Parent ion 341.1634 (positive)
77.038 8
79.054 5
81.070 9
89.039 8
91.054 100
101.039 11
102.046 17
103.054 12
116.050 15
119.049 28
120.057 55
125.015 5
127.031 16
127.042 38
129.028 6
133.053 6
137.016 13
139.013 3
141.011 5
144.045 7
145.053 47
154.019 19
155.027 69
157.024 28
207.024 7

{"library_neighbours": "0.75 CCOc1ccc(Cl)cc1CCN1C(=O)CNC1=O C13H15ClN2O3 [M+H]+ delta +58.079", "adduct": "[M+H]+", "neutral_mass": "340.1554", "formula": "C17H25ClN2O3", "diagnostic_ions": "91.054 = benzyl/tropylium, 77.038 = phenyl", "groups": "alcohol, urea, benzene ring, aryl chloride", "name": "3-[2-(5-chloro-2-ethoxyphenyl)ethyl]-1-(4-hydroxycyclohexyl)urea", "smiles": "CCOc1ccc(Cl)cc1CCNC(=O)NC1CCC(O)CC1", "instrument": "Bruker timsTOF Pro 2", "collision_energy": "60 eV", "ccs": "182.7"}
